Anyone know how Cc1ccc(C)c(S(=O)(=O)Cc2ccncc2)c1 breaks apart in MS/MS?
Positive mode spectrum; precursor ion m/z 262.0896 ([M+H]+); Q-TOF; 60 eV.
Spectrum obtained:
over 30%: 93.058, 92.050. 5 to 30%: 67.042. up to 5%: 66.047, 80.050, 65.039, 78.034.
Collision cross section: 164.0
